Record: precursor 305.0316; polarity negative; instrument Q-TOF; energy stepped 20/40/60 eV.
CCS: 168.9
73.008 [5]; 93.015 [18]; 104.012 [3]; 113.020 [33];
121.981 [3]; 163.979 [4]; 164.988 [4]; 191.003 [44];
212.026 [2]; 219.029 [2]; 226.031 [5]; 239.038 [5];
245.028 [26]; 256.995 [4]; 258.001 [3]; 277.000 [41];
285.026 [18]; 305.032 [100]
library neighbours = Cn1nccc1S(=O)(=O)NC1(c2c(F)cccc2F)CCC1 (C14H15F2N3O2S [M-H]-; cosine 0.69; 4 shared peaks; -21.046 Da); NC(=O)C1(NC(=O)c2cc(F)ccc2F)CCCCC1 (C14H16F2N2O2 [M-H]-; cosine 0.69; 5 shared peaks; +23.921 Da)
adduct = [M-H]-
neutral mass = 306.0387
candidate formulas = C13H8F2N4OS (+0.6 ppm), C17H13Cl2F (+3.4 ppm), C10H15ClF3O3P (-3.5 ppm); 75 CHNOPSFCl formulas within 10 ppm
formula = C13H8F2N4OS
fragments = 285.026 C13H6FN4OS-; 277.000 C11H3F2N4OS-; 245.028 C11H3F2N4O-; 239.038 C12H4FN4O-; 191.003 C7H3N4OS-; 113.020 C6H3F2-; 93.015 C6H2F-; 73.008 C6H-
smiles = N#Cc1c(NC(=O)c2cccc(F)c2F)nc2n1CCS2
